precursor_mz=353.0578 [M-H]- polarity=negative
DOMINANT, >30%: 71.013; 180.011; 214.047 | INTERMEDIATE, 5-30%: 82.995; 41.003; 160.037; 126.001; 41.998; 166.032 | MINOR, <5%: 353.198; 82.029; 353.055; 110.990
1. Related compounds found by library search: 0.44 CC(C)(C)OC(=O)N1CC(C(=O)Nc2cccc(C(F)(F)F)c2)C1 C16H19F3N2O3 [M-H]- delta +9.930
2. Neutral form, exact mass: 354.0650
3. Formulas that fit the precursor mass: C16H13F3N2O2S (+0.3 ppm), C10H21ClFO8P (+1.2 ppm), C11H11FN8O3S (-2.3 ppm); 72 CHNOPSFCl formulas within 5 ppm
4. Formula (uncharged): C16H13F3N2O2S
5. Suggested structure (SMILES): O=C(Nc1ccccc1C(F)(F)F)C1CN(C(=O)c2cccs2)C1
6. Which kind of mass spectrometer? Orbitrap ID-X
7. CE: 30% (normalized)
